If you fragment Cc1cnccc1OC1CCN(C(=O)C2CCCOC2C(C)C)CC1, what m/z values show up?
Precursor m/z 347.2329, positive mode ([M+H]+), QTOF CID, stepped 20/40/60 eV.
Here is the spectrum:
71.050	2	C4H7O+
84.082	35	C5H10N+
110.061	100	C6H8NO+
112.077	3	C6H10NO+
127.113	12	C8H15O+
155.107	8	C9H15O2+
238.181	28	C14H24NO2+
264.160	7
347.233	34	C20H31N2O3+
CCS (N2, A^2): 197.7
